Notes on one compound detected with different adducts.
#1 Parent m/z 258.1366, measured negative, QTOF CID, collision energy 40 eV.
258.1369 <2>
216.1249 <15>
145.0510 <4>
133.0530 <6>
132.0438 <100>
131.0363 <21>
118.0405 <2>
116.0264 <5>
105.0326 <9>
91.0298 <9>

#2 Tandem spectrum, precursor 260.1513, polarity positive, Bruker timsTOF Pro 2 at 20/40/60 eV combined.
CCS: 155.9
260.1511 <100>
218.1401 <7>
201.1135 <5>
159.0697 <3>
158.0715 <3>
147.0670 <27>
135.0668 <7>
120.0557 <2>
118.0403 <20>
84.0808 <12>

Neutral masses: 259.1439 from 258.1366 as [M-H]-, 259.1440 from 260.1513 as [M+H]+.
- What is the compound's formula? C13H17N5O
- Main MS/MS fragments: from the [M-H]- precursor, 216.1249 C11H14N5-, 145.0510 C7H5N4-, 133.0530 C6H5N4-, 131.0363 C6H3N4-, 116.0264 C6H2N3-
- Any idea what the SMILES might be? CC(=O)N1CCC(CNc2ncnc3[nH]ccc23)C1
- Any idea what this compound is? 1-{3-[({7H-pyrrolo[2,3-d]pyrimidin-4-yl}amino)methyl]pyrrolidin-1-yl}ethan-1-one
